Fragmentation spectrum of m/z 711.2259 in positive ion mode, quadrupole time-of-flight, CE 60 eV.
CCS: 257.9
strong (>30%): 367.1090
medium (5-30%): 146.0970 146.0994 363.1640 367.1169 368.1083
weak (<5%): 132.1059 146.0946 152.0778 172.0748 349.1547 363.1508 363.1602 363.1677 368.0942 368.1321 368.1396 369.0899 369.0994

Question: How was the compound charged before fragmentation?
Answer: [2M+Na]+
Question: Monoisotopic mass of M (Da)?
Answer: 344.1195
Question: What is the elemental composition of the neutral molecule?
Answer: C18H20N2O3S
Question: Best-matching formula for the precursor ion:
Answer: C36H40N4NaO6S2+
Question: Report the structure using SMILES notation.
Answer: c1cccc2c1CC(C)N2CC(=O)Nc1cccc(S(C)(=O)=O)c1
Question: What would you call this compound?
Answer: N-(3-methanesulfonylphenyl)-2-(2-methyl-2,3-dihydro-1H-indol-1-yl)acetamide
